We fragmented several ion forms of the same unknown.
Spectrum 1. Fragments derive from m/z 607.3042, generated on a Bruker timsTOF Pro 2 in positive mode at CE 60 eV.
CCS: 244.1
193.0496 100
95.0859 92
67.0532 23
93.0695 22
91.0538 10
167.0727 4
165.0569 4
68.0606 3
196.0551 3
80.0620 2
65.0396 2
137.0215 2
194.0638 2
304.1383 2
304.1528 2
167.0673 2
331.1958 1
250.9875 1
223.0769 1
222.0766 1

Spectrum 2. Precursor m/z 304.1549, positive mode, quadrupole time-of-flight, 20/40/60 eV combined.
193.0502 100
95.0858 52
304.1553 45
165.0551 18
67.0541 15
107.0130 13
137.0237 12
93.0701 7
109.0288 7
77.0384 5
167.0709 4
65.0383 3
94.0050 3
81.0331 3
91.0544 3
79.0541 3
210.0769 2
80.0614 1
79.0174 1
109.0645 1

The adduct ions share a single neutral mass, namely 303.1485 from 607.3042 as [2M+H]+, 303.1476 from 304.1549 as [M+H]+.
What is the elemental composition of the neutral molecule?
C17H21NO4
Annotated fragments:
from the [2M+H]+ precursor, 193.0496 C10H9O4+, 95.0859 C7H11+, 93.0695 C7H9+, 91.0538 C7H7+, 67.0532 C5H7+
Structural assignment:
COc1cc(C(=O)NC(C2CC2)C2CC2)cc2c1OCCO2
